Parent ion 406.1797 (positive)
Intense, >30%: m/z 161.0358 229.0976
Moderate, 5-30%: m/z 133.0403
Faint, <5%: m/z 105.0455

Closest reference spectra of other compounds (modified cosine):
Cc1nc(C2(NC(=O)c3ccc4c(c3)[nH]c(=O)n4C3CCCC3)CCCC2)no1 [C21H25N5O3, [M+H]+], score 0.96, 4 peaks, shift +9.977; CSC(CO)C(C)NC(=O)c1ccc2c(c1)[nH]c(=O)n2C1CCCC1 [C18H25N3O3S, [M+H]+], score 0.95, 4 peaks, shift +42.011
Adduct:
[M+H]+
Possible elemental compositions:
C20H27N3O4S (+0.5 ppm), C15H30F3N3O2S2 (-1.8 ppm), C16H26F2N5O3P (-4.2 ppm), C26H22F3N (+4.9 ppm), C16H23N9O2S (+7.1 ppm); 113 CHNOPSFCl formulas within 10 ppm
What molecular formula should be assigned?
C20H27N3O4S
Can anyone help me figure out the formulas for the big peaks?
229.0976 C13H13N2O2+; 161.0358 C8H5N2O2+; 133.0403 C7H5N2O+
Q: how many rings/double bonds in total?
9
Proposed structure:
CS(=O)(=O)C1CCCN(C(=O)c2ccc3c(c2)[nH]c(=O)n3C2CCCC2)CC1
Chemical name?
1-cyclopentyl-5-(4-methanesulfonylazepane-1-carbonyl)-2,3-dihydro-1H-1,3-benzodiazol-2-one
Instrument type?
Bruker timsTOF Pro 2
Energy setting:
40 eV
Collision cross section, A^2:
200.7
